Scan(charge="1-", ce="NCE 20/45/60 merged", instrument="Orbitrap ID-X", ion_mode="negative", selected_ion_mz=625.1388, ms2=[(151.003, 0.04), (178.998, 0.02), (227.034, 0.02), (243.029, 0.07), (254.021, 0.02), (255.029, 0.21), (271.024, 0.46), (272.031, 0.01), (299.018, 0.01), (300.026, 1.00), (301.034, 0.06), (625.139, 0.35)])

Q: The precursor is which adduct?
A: [M-H]-
Q: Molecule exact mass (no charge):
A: 626.1483
Q: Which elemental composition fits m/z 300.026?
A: C15H8O7-
Q: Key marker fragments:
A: 151.003 = flavonoid A-ring RDA ion (1,3A-)
Q: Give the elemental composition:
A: C27H30O17
Q: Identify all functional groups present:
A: phenol, alcohol, glycoside, benzene ring
Q: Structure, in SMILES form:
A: O=c1c(OC2OC(CO)C(O)C(O)C2OC2OC(CO)C(O)C(O)C2O)c(-c2ccc(O)c(O)c2)oc2cc(O)cc(O)c12
Q: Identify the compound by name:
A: Baimaside
Q: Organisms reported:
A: Equisetum arvense, Warburgia stuhlmannii, Thevetia peruviana, Ranunculus peltatus and others
